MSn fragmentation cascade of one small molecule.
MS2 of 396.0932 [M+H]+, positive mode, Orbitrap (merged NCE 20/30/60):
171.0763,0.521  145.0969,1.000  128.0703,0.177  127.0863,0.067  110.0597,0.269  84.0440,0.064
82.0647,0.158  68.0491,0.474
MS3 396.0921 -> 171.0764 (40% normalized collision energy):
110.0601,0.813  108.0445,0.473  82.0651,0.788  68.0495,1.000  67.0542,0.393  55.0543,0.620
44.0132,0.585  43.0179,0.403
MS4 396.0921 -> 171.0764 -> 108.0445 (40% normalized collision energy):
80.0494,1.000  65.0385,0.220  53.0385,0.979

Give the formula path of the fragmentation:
C17H23BrN3O3+ -(C10H12BrN)-> C7H11N2O3+ -(CH5NO2)-> C6H6NO+
Molecular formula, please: C17H22BrN3O3. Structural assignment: NC(=O)CC1CN(C(=O)NCC2(c3cccc(Br)c3)CC2)CC1O.
